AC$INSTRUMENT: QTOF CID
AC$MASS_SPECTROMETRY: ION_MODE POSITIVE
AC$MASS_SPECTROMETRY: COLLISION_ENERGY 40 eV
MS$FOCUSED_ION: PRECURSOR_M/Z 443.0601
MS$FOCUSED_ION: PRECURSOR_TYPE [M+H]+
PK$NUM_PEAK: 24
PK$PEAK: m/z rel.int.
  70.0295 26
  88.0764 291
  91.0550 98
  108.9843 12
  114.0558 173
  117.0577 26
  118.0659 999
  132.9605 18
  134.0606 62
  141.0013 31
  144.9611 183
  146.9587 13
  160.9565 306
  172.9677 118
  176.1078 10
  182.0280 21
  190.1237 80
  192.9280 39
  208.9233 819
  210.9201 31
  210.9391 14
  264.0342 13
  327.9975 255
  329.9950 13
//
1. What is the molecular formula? C19H20Cl2N2O4S
2. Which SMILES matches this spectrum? O=C(C(Cc1ccccc1)NS(=O)(=O)c1c(Cl)cccc1Cl)N1CCOCC1
